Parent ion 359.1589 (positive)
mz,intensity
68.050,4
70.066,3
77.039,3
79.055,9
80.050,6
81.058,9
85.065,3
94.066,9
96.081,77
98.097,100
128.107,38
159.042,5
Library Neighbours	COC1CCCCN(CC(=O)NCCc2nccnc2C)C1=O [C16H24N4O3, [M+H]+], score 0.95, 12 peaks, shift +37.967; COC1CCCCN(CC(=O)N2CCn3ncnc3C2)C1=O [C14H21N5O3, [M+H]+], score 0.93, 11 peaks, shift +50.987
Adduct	[M+H]+
Formula	C17H21F3N2O3
Smiles	COC1CCCCN(CC(=O)NCCc2ccc(F)c(F)c2F)C1=O
Instrument	Bruker timsTOF Pro 2
Collision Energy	60 eV
Ccs	173.7
